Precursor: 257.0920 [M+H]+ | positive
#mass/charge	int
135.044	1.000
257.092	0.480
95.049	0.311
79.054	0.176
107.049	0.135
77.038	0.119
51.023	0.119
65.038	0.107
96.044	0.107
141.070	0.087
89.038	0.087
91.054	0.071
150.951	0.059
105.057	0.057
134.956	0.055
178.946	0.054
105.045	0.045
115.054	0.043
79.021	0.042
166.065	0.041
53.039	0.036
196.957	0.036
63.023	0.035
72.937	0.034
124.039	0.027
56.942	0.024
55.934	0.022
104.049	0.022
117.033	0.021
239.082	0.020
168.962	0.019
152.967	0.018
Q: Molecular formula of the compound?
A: C14H12N2O3
Q: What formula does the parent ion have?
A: C14H13N2O3+
Q: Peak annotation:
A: 135.044 C8H7O2+; 107.049 C7H7O+; 105.057 C7H7N+; 95.049 C6H7O+; 91.054 C7H7+; 89.038 C7H5+; 79.054 C6H7+; 77.038 C6H5+
Q: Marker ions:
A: 91.054 = benzyl/tropylium, 77.038 = phenyl
Q: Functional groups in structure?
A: carboxylic acid, amide, benzene ring, pyridine
Q: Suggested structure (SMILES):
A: O=C(O)c1cccc(CNC(=O)c2ccccn2)c1
Q: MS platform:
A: Orbitrap ID-X, MSn scans merged into one pseudo-MS2
Q: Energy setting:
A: merged NCE 15/20/40/60
